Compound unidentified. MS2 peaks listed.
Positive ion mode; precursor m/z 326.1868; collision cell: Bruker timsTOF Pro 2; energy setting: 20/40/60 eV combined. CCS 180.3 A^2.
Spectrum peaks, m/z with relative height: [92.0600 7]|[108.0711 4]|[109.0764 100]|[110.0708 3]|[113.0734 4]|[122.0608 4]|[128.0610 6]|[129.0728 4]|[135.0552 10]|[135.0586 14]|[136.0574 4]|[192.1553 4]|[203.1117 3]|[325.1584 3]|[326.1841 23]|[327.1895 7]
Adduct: [M+H]+
Formula: C19H23N3O2
Groups: urea, benzene ring, pyridine
Name: 3-(2-methylpyridin-4-yl)-1-[(2-phenyloxan-3-yl)methyl]urea
Smiles: Cc1cc(NC(=O)NCC2CCCOC2c2ccccc2)ccn1
